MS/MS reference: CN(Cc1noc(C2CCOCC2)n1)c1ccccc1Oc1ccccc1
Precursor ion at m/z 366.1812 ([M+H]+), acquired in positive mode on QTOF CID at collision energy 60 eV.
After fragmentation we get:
strong (>30%): 91.055 196.076
medium (5-30%): 105.071 118.066 120.045 134.061 212.108
weak (<5%): 77.039
